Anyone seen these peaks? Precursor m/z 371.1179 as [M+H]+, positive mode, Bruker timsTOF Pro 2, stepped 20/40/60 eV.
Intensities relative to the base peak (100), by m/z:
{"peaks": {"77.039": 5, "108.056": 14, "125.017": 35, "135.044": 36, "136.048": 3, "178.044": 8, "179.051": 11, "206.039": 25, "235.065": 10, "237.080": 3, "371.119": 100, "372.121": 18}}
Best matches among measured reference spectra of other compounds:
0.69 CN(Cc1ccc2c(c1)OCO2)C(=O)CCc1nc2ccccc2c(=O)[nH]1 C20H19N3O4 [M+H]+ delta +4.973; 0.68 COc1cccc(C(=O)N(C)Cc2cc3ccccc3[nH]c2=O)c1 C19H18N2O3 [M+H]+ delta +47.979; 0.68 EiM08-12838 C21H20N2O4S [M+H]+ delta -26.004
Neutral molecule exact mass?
370.1100
What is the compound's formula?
C18H18N4O3S
Which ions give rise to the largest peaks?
235.065 C10H11N4OS+; 206.039 C9H8N3OS+; 178.044 C8H8N3S+; 135.044 C8H7O2+; 125.017 C5H5N2S+; 77.039 C6H5+
Key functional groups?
amide; benzene ring; pyrazole; thiazole
Candidate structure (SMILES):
Cc1nc(-c2cnn(C)c2)sc1C(=O)N(C)Cc1ccc2c(c1)OCO2
Which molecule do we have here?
N-[(1,3-dioxaindan-5-yl)methyl]-N,4-dimethyl-2-(1-methyl-1H-pyrazol-4-yl)-1,3-thiazole-5-carboxamide
